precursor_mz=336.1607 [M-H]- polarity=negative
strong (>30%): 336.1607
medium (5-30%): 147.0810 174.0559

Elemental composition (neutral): C21H23NO3. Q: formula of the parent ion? C21H22NO3-. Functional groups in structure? amide; phenol; methoxy; benzene ring. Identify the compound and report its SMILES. COc1cccc(C2(NC(=O)C3CCCc4c(O)cccc43)CC2)c1. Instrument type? Orbitrap ID-X. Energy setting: NCE 20.
